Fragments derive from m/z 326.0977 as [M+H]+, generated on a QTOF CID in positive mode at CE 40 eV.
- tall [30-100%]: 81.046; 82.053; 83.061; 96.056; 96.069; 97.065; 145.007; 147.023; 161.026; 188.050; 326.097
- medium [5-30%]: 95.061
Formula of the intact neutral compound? C14H16FN3O3S. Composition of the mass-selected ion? C14H17FN3O3S+. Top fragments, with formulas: 83.061 C4H7N2+; 82.053 C4H6N2+. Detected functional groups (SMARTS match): sulfonamide; benzene ring; morpholine; imidazole; aryl fluoride. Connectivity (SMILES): Cn1cnc(S(=O)(=O)N2CCOCC2c2cccc(F)c2)c1.
